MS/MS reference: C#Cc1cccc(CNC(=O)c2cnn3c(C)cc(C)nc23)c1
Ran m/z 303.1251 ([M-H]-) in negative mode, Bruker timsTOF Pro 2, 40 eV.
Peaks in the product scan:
103.0440=0.03
105.0445=0.04
116.0519=0.03
118.0642=0.04 [C8H8N-]
129.0446=0.09 [C8H5N2-]
145.0662=0.04
146.0714=1.00 [C8H8N3-]
154.0418=0.07 [C9H4N3-]
171.0668=0.03 [C9H7N4-]
171.0790=0.05
172.0503=0.03 [C9H6N3O-]
303.1261=0.14
